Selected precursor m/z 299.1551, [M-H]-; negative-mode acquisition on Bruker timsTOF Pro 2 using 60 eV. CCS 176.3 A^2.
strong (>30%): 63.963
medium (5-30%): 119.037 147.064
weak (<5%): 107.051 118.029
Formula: C13H24N4O2S
Fragments: 63.963 O2S-
Smiles: CCC(CC)S(=O)(=O)NCc1nnc(C2CCC2)n1C
